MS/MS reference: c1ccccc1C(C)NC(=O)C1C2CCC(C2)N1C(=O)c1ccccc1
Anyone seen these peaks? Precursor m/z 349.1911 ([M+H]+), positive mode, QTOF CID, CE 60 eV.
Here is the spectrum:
mz <- c(105.0340, 77.0386, 105.0705, 79.0547, 103.0548)
intensity <- c(100.0, 46.2, 15.9, 5.1, 4.8)
assignment <- c("C7H5O+", "C6H5+", "C8H9+", "C6H7+", "C8H7+")
